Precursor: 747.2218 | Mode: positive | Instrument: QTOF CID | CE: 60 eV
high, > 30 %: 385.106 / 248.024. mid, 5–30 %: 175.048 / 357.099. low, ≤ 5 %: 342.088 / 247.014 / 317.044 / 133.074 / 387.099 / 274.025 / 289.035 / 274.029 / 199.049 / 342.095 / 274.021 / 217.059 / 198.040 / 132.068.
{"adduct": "[2M+Na]+", "formula": "C15H18N6O3S", "fragments": "133.074 C6H10N2Na+", "groups": "amide, nitro, thioether, benzene ring", "smiles": "Cc1ccc(NC(=O)CSc2nnnn2C2CCCC2)cc1[N+](=O)[O-]", "name": "2-[(1-cyclopentyl-1H-1,2,3,4-tetrazol-5-yl)sulfanyl]-N-(4-methyl-3-nitrophenyl)acetamide"}
